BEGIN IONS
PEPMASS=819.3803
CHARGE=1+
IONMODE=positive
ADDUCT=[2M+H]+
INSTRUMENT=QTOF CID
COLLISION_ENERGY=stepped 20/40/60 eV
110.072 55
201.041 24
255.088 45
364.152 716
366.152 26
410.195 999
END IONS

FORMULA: C20H23N7O3
PRECURSOR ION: C40H47N14O6+
SMILES: CCOC(=O)c1cnn2c(C(=O)N3CCC(N(C)c4cccnn4)CC3)ccnc12
